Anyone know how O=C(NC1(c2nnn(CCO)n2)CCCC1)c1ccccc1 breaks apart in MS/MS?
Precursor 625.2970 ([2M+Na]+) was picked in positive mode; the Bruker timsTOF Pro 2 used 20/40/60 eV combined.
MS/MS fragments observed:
{109.038, 0.04}
{193.096, 0.04}
{210.089, 0.13} = C12H13NNaO+
{237.100, 0.07}
{296.137, 0.28}
{324.144, 1.00} = C15H19N5NaO2+
Collision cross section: 244.2
